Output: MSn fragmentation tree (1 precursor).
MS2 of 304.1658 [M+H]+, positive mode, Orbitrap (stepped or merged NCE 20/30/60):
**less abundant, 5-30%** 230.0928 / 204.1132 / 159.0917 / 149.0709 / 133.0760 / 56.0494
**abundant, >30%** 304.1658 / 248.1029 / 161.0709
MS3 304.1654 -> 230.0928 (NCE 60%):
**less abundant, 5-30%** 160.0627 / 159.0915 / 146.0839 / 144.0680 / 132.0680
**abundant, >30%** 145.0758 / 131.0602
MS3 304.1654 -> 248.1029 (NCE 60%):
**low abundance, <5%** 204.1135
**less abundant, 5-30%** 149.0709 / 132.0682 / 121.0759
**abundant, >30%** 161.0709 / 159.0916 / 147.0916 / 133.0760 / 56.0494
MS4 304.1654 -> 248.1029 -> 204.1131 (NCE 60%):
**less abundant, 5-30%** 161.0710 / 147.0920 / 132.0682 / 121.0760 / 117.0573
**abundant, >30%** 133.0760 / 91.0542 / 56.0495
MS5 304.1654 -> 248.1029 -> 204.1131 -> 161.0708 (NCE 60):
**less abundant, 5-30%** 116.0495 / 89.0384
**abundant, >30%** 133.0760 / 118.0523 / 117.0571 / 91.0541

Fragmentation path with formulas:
C16H22N3O3+ -(C4H10O)-> C12H12N3O2+
C16H22N3O3+ -(C4H8)-> C12H14N3O3+ -(CO2)-> C11H14N3O+ -(C2H5N)-> C9H9N2O+
Q: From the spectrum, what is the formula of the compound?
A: C16H21N3O3
Q: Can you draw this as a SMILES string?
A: CC(C)(C)OC(=O)N1CCC2(CC1)C(=O)Nc1ncccc12
